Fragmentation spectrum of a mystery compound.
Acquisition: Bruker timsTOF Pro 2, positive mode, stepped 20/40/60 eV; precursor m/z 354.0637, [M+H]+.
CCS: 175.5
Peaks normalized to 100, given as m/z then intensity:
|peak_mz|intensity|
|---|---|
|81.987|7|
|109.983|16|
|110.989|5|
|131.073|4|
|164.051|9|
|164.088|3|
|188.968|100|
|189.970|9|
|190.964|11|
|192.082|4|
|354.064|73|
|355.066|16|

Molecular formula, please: C16H16FNO3S2
Propose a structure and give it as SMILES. Cc1ccc(F)c2c1CCCN2C(=O)c1csc(S(C)(=O)=O)c1
Compound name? 8-fluoro-1-(5-methanesulfonylthiophene-3-carbonyl)-5-methyl-1,2,3,4-tetrahydroquinoline
